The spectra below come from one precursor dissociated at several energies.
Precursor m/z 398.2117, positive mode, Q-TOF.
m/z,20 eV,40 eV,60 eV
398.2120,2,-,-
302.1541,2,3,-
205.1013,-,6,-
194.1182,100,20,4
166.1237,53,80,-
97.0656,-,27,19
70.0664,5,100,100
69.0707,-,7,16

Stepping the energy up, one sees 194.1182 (C11H16NO2+) lose its lead to 70.0664 (C4H8N+).
{"adduct": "[M+H]+", "fragments": "194.1182 C11H16NO2+, 166.1237 C10H16NO+, 97.0656 C6H9O+, 70.0664 C4H8N+, 69.0707 C5H9+", "formula": "C19H31N3O4S", "smiles": "O=C(C1CCCN1C(=O)C1CCCC1)N1CC(S(=O)(=O)NC2CCCC2)C1", "name": "1-(1-cyclopentanecarbonylpyrrolidine-2-carbonyl)-N-cyclopentylazetidine-3-sulfonamide"}
